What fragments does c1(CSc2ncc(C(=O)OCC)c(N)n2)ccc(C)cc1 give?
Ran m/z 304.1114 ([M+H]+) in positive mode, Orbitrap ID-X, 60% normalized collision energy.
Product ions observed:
strong (>30%): 105.070
medium (5-30%): 79.054 172.018
weak (<5%): 95.024 103.054 154.007
